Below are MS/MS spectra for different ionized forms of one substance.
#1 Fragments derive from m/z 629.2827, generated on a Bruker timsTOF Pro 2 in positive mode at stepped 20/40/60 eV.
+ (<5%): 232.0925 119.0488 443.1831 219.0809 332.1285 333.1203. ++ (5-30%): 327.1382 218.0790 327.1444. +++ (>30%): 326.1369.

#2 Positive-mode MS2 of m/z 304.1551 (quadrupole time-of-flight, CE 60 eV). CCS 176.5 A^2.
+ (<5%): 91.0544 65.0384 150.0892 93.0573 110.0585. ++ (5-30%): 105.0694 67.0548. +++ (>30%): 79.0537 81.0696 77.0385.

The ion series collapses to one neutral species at 303.1467 from 629.2827 as [2M+Na]+, 303.1478 from 304.1551 as [M+H]+.
- Formula: C17H21NO4
- Write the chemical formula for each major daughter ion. from the [M+H]+ precursor, 105.0694 C8H9+, 81.0696 C6H9+, 79.0537 C6H7+, 77.0385 C6H5+, 67.0548 C5H7+
- Name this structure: 2-({[1,1'-bi(cyclopropane)]-2-yl}formamido)-2-methyl-3-phenoxypropanoic acid
- Assigned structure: CC(COc1ccccc1)(NC(=O)C1CC1C1CC1)C(=O)O
